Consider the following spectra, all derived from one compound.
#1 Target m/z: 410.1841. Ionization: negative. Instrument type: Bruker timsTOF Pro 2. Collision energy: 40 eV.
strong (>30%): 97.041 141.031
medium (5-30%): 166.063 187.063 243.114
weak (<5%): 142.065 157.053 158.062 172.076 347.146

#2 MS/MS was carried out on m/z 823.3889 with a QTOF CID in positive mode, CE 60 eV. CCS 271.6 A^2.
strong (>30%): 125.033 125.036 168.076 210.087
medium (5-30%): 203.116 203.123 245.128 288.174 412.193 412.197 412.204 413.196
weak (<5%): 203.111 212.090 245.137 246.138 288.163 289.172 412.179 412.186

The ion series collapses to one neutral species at 411.1914 from 410.1841 as [M-H]-, 411.1908 from 823.3889 as [2M+H]+.
formula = C21H25N5O4
fragments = from the [M-H]- precursor, 243.114 C14H15N2O2-, 172.076 C11H10NO-, 166.063 C7H8N3O2-, 97.041 C4H5N2O-
smiles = Cc1nn(-c2cccc(OC)c2)c(C)c1C1COCCN1C(=O)c1cn(C)c(=O)[nH]1
